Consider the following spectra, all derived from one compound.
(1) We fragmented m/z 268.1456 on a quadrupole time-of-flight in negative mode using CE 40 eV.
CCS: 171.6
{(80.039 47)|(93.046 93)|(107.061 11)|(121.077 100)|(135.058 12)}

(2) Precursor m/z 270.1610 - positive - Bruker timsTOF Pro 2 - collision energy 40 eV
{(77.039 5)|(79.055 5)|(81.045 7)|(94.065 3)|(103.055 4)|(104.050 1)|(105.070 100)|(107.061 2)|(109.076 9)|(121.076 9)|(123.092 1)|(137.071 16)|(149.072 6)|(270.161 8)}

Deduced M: 269.1529 from 268.1456 as [M-H]-, 269.1537 from 270.1610 as [M+H]+.
FORMULA	C16H19N3O
FRAGMENTS	from the [M-H]- precursor, 135.058 C7H7N2O-; 121.077 C7H9N2-; 107.061 C6H7N2-; 93.046 C5H5N2-; 80.039 C4H4N2-
SMILES	Cc1cccc(CNC(=O)C2CCc3cncn3C2)c1
